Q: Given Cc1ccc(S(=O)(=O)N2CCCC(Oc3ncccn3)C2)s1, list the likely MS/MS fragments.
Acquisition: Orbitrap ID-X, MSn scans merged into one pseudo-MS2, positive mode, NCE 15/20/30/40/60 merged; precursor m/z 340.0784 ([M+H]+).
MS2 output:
strong (>30%): 53.0385 [C4H5+] 113.0054 160.9725 [C5H5O2S2+] 244.0460 [C10H14NO2S2+]
medium (5-30%): 44.9793 58.9949 85.0105 [C4H5S+] 97.0105 [C5H5S+] 189.9990 [C6H8NO2S2+]
weak (<5%): 41.0386 [C3H5+] 69.0334 [C4H5O+] 82.0649 [C5H8N+] 180.0842
